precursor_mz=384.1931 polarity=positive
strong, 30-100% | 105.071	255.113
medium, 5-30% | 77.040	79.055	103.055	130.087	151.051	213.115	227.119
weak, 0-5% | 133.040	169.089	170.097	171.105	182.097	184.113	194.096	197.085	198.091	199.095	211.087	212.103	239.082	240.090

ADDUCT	[M+H]+
CANDIDATE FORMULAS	C14H31ClN5O3P (+1.4 ppm), C12H27FN7O4P (+3.1 ppm), C21H25N3O4 (+3.4 ppm), C18H29ClF3NO2 (+5.0 ppm), C16H34ClN3OS2 (+6.9 ppm); 69 CHNOPSFCl formulas within 10 ppm
FORMULA	C21H25N3O4
PRECURSOR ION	C21H26N3O4+
DIAGNOSTIC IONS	77.040 = phenyl
GROUPS	urea, benzene ring, pyridine, morpholine
SMILES	Cc1cccc(Oc2cc(CNC(=O)N3CC4COCC(C3)O4)ccn2)c1C
INSTRUMENT	Bruker timsTOF Pro 2
COLLISION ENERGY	60 eV
